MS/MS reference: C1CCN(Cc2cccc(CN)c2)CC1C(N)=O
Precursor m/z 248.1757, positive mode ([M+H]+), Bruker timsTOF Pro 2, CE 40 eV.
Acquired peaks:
77.0391 (24), 79.0548 (16), 80.0501 (9), 81.0575 (2), 91.0546 (21), 93.0704 (12), 103.0546 (25), 105.0703 (63), 118.0657 (3), 119.0734 (11), 120.0812 (100), 121.0653 (4)
